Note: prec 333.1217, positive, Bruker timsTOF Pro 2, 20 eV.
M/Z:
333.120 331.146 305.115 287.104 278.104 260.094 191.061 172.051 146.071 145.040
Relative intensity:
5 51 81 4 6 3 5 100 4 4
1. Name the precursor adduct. [M+H]+
2. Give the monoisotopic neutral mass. 332.1134
3. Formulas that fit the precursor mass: C11H22ClFN2O6 (-1.9 ppm), C16H12N8O (+3.1 ppm), C8H13F5N8O (+3.5 ppm), C10H14F2N8O3 (-3.8 ppm), C11H20F3N2O4P (+9.5 ppm); 71 CHNOPSFCl formulas within 10 ppm
4. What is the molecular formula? C16H12N8O
5. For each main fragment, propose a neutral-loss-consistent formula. 172.051 C9H6N3O+, 146.071 C8H8N3+
6. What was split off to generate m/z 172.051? C7H7N5
7. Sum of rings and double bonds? 15
8. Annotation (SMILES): O=C(Nc1cccc(-n2cnnn2)c1)c1ccc(-n2cncn2)cc1
